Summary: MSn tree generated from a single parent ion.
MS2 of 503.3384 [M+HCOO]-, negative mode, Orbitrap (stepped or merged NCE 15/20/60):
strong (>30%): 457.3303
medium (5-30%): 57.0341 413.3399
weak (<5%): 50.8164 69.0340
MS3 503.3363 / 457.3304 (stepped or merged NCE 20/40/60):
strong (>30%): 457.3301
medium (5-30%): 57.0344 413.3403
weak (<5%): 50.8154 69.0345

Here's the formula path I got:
C30H47O6-, minus CH2O2 gives C29H45O4-
MolecularFormula: C29H46O4. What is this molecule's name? Platanic acid. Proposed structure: CC(=O)C1CCC2(C(=O)O)CCC3(C)C(CCC4C5(C)CCC(O)C(C)(C)C5CCC43C)C12. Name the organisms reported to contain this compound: Melaleuca ericifolia, Melaleuca leucadendra.
